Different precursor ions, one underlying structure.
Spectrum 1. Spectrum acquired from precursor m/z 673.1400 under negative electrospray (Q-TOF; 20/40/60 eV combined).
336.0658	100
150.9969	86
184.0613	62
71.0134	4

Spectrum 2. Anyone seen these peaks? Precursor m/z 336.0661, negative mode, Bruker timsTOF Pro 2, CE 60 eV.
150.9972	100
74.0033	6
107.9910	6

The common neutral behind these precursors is 337.0736 from 673.1400 as [2M-H]-; 337.0734 from 336.0661 as [M-H]-.
{"formula": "C14H15N3O5S", "fragments": "from the [2M-H]- precursor, 336.0658 C14H14N3O5S-; 184.0613 C8H10NO4-; 150.9969 C6H3N2OS-; 71.0134 C3H3O2-", "smiles": "O=C(O)C1COCCN1C(=O)CCn1cnc2sccc2c1=O"}
